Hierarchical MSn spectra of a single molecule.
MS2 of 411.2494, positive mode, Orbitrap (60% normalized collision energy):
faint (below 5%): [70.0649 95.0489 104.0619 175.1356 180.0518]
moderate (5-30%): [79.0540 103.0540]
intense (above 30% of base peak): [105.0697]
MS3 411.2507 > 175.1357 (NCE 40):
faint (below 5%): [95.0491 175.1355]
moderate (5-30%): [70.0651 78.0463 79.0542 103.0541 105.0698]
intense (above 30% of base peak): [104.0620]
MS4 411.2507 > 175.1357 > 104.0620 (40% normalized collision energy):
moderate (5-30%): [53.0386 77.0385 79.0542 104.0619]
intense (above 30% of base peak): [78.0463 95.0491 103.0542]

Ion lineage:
C22H31N6O2+ -(C10H14N5O2)-> C12H17N+ -(C4H9N)-> C8H8+
Question: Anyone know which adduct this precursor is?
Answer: [M+H]+
Question: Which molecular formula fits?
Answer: C22H30N6O2
Question: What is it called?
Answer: Vesatolimod
Question: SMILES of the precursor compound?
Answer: CCCCOc1nc(N)c2c(n1)N(Cc1cccc(CN3CCCC3)c1)CC(=O)N2
